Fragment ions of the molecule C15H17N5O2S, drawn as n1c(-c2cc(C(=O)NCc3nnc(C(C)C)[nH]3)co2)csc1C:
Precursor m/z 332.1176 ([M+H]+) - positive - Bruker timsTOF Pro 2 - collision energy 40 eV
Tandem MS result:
194.009 6
192.012 100
191.028 4
166.013 3
164.017 67
138.017 3
136.022 45
124.087 11
122.990 5
94.995 11
Ion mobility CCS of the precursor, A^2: 186.4
